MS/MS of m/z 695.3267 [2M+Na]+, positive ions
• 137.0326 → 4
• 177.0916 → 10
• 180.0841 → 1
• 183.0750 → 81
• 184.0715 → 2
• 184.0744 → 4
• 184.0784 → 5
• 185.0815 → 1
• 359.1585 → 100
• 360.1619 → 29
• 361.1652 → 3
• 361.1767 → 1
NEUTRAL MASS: 336.1685
FORMULA: C17H24N2O5
GROUPS: amide; carbamate; benzene ring
SMILES: CCOC(=O)NCCC(=O)NC(C)(C)c1ccc2c(c1)OCCO2
NAME: ethyl N-(2-{[2-(2,3-dihydro-1,4-benzodioxin-6-yl)propan-2-yl]carbamoyl}ethyl)carbamate
INSTRUMENT: Bruker timsTOF Pro 2
COLLISION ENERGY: 60 eV
CCS: 247.0
